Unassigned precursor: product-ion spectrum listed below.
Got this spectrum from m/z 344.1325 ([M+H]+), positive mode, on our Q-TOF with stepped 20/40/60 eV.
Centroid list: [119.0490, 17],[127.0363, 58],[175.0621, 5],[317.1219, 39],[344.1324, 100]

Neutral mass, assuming [M+H]+: 344.1325 - 1.0073 = 343.1252 Da.
Of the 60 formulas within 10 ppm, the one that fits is C17H15F2N5O (+2.2 ppm, RDBE 12).
Fragment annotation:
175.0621 C8H7N4O+, loss of C9H9F2N
127.0363 C7H5F2+, loss of C10H11N5O
Substructure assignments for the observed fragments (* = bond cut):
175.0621 *C(=O)c1ccnc(-n2cncn2)c1
127.0363 *Cc1c(F)cccc1F
Best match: N-[(2,6-difluorophenyl)methyl]-N-ethyl-2-(1H-1,2,4-triazol-1-yl)pyridine-4-carboxamide (C17H15F2N5O), SMILES CCN(Cc1c(F)cccc1F)C(=O)c1ccnc(-n2cncn2)c1
